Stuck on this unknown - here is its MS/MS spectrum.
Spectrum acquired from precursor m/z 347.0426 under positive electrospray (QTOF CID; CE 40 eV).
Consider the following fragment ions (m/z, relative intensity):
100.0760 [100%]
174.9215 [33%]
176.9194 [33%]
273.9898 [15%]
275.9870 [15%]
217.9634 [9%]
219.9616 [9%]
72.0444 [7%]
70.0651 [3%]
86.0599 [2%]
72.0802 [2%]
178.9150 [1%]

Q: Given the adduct [M+H]+, what is the neutral mass? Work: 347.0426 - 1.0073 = 346.0353 Da.
Elemental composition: C13H19BrN2O2S, +0.8 ppm, RDBE 5.
Breaking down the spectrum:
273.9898 C10H13BrNOS+, loss of C3H7NO
217.9634 C7H9BrNS+, loss of C6H11NO2
174.9215 C5H4BrS+, loss of C8H16N2O2
100.0760 C5H10NO+, loss of C8H10BrNOS
72.0444 C3H6NO+, loss of C10H14BrNOS
Structure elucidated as CN(C)C(C(=O)N1CCCOCC1)c1cc(Br)cs1; its formula is C13H19BrN2O2S.
